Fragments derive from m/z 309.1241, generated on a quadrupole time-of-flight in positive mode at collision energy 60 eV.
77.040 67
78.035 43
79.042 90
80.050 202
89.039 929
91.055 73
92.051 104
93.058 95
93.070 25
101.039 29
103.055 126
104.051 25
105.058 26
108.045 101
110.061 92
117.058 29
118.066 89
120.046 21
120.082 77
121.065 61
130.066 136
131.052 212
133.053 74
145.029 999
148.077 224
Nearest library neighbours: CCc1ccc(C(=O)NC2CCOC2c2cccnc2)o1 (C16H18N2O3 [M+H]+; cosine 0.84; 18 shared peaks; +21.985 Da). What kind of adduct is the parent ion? [M+H]+. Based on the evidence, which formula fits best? C18H16N2O3. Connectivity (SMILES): c1(C2OCCC2NC(=O)c2cc3ccccc3o2)cccnc1.
